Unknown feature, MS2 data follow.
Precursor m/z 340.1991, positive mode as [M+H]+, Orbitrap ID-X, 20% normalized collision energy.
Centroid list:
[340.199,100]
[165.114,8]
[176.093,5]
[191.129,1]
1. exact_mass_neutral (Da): 339.1920
2. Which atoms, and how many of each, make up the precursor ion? C16H22N9+
3. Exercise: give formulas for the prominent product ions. 176.093 C8H10N5+; 165.114 C8H13N4+
4. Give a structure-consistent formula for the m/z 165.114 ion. C8H13N4+
5. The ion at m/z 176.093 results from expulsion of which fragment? C8H12N4
6. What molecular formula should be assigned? C16H21N9
7. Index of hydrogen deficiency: 11
8. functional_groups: piperazine; pyrimidine
9. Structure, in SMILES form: CCNc1ccnc(N2CCN(c3nccn4c(C)nnc34)CC2)n1
